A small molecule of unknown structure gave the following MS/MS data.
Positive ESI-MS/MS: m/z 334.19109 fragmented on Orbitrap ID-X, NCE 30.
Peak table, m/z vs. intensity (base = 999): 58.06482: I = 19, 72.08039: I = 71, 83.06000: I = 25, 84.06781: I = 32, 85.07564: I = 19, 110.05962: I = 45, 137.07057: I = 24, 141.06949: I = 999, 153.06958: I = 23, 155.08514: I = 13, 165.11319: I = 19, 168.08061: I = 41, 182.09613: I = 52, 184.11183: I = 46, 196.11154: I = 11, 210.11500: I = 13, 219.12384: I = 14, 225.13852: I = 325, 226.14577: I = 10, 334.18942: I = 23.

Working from [M+H]+: M = 334.19109 - 1.0073 = 333.1838 Da.
Candidates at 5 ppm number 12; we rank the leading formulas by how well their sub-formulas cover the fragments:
C21H23N3O -0.9 ppm, 98%
C18H24FN3O2 -4.3 ppm, 98%
C14H20FN9 +3.7 ppm, 95%
C8H22F3N9O2 -3.1 ppm, 93%
C9H26F2N7O2P -4.7 ppm, 93%
Result: C21H23N3O (-0.9 ppm, RDBE 12). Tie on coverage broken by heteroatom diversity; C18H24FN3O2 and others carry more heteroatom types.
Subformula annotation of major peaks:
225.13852 C15H17N2+, loss of C6H7NO
184.11183 C13H14N+, loss of C8H10N2O
182.09613 C13H12N+, loss of C8H12N2O
168.08061 C12H10N+, loss of C9H14N2O
141.06949 C11H9+, loss of C10H15N3O
110.05962 C6H8NO+, loss of C15H16N2
84.06781 C4H8N2+, loss of C17H16NO
72.08039 C4H10N+, loss of C17H14N2O
Fragment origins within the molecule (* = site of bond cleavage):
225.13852 *N1CCN(Cc2cccc3ccccc23)CC1
141.06949 *Cc1cccc2ccccc12
110.05962 *N=C(C)c1ccco1
84.06781 *N1CCN(*)CC1
Our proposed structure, CC(=NN1CCN(Cc2cccc3ccccc23)CC1)c1ccco1, matches the formula C21H23N3O.
